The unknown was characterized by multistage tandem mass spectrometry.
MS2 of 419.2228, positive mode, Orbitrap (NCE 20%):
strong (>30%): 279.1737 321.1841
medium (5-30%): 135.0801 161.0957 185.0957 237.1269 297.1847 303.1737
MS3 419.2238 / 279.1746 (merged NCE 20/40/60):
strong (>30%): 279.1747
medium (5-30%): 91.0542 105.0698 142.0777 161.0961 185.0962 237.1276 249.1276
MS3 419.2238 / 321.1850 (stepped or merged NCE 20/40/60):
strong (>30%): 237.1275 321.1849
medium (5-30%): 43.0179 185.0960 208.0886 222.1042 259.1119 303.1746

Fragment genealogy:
C24H32FO5+, minus C2H7FO3 gives C22H25O2+
Q: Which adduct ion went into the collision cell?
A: [M+H]+
Q: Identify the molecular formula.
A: C24H31FO5
Q: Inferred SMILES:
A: CC(=O)OC1(C(C)=O)CCC2C3CC(C)C4=CC(=O)C=CC4(C)C3(F)C(O)CC21C
Q: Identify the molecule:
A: Fluorometholone acetate
